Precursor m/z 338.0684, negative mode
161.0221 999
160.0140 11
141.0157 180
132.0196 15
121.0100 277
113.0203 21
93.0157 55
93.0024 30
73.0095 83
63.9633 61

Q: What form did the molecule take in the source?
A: [M-H]-
Q: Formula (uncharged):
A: C13H16F3NO4S
Q: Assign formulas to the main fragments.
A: 161.0221 C7H4F3O-, 141.0157 C7H3F2O-, 121.0100 C7H2FO-
Q: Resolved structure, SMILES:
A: CCS(=O)(=O)CCN(C)C(=O)c1ccc(C(F)(F)F)cc1O
Q: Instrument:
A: Bruker timsTOF Pro 2
Q: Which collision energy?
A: 60 eV
Q: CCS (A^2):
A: 167.6
